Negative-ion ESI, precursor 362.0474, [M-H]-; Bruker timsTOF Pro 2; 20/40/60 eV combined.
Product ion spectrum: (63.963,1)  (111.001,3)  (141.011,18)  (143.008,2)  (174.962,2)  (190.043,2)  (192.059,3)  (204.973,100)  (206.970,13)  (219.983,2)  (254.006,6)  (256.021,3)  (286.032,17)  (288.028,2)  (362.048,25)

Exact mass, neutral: 363.0543. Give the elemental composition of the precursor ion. C14H17ClNO6S-. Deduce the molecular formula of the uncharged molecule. C14H18ClNO6S. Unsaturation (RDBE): 6. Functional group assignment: carboxylic acid, methoxy, sulfonamide, benzene ring, pyrrolidine, aryl chloride. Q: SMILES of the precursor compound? COCC1(C(=O)O)CCCN1S(=O)(=O)c1ccc(Cl)cc1OC.
